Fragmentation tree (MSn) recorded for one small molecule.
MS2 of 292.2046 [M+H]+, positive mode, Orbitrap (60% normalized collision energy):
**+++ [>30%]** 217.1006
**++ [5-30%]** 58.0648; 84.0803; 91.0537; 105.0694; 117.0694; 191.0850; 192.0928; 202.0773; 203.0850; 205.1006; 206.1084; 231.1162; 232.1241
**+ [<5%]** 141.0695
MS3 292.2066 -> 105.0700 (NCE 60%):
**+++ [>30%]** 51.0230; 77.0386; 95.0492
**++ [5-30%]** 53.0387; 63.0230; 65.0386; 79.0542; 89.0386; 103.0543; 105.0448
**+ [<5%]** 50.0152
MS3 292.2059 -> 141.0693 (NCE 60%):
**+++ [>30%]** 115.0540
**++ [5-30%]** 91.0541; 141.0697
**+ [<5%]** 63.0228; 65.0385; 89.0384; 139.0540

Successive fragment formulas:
C21H26N+ -(C13H17N)-> C8H9+
C21H26N+ -(C10H17N)-> C11H9+
FORMULA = C21H25N
CLASS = Anthracenes
SMILES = c12ccccc1C(C)(C)c1ccccc1C2=CCCN(C)C
NAME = Melitracen
